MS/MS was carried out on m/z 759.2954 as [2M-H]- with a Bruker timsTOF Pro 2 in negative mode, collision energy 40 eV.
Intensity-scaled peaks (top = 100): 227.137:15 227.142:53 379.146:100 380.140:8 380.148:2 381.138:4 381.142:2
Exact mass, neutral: 380.1503. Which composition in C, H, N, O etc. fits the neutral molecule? C19H25ClN2O4. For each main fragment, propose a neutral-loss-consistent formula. 227.142 C11H19N2O3-. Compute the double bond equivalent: 8. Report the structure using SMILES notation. CC(C)(CC(=O)O)CC(=O)N1CCN(C(=O)Cc2ccccc2Cl)CC1.
